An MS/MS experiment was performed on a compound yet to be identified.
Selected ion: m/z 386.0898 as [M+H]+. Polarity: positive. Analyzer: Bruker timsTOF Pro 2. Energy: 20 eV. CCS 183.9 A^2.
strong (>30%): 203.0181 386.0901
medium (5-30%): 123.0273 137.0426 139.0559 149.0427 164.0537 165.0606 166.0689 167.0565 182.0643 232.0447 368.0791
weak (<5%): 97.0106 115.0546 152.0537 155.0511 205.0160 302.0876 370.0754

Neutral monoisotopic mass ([M+H]+): 386.0898 - 1.0073 = 385.0825 Da
Formula: C17H20FNO4S2, +1.9 ppm, RDBE 8 (one of 160 candidates at 10 ppm).
My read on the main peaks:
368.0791 C17H19FNO3S2+, loss of water (H2O)
232.0447 C9H11FNO3S+, loss of C8H10OS
203.0181 C8H8FO3S+, loss of C9H13NOS
166.0689 C9H12NS+, loss of C8H9FO4S
165.0606 C9H11NS+, loss of C8H10FO4S
139.0559 C8H8FO+, loss of C9H13NO3S2
97.0106 C5H5S+, loss of C12H16FNO4S
Confirmed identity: [1-(3-fluoro-4-methoxy-2-methylbenzenesulfonyl)-4-(thiophen-3-yl)pyrrolidin-3-yl]methanol, C17H20FNO4S2, COc1ccc(S(=O)(=O)N2CC(CO)C(c3ccsc3)C2)c(C)c1F
